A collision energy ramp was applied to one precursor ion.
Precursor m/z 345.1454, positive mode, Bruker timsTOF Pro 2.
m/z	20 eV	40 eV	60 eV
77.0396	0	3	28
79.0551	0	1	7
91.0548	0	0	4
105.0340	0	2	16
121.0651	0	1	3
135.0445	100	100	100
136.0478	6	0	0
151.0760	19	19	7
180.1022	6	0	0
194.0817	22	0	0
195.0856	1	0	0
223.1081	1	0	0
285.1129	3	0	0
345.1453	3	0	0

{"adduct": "[M+H]+", "fragments": "194.0817 C10H12NO3+, 151.0760 C9H11O2+, 135.0445 C8H7O2+, 105.0340 C7H5O+, 77.0396 C6H5+", "formula": "C18H20N2O5", "smiles": "C1Oc2ccc(CNC(=O)NCc3cc(OC)cc(OC)c3)cc2O1"}
